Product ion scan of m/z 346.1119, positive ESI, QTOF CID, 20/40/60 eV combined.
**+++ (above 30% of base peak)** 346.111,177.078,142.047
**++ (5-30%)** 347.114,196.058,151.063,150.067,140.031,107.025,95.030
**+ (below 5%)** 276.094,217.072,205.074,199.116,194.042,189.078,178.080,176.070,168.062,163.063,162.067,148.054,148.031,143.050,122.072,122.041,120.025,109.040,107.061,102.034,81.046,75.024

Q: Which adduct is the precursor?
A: [M+H]+
Q: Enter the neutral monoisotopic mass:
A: 345.1037
Q: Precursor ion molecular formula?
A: C16H14F2N5O2+
Q: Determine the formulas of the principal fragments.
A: 196.058 C10H8F2NO+; 168.062 C9H8F2N+; 148.054 C9H7FN+; 142.047 C7H6F2N+; 140.031 C7H4F2N+
Q: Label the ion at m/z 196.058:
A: C10H8F2NO+
Q: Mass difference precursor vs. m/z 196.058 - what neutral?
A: C6H6N4O
Q: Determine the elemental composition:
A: C16H13F2N5O2
Q: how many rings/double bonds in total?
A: 12
Q: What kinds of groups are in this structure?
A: lactam, aniline nitrogen, benzene ring, pyrimidine, aryl fluoride
Q: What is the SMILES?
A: Cc1noc2ncnc(NC3CCN(c4c(F)cccc4F)C3=O)c12
